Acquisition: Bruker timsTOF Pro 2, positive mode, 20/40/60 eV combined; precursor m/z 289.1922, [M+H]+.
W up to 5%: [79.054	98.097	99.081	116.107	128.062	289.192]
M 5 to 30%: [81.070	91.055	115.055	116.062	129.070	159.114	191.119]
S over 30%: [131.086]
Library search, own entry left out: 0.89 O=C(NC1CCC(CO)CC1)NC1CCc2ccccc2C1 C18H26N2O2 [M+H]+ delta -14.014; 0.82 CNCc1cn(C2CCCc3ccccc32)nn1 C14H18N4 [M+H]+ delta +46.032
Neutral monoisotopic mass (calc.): 288.1838
MolecularFormula: C17H24N2O2
Name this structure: 3-(2-cyclopropyl-1-hydroxypropan-2-yl)-1-(4-methyl-2,3-dihydro-1H-inden-1-yl)urea
Structure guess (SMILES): Cc1cccc2c1CCC2NC(=O)NC(C)(CO)C1CC1
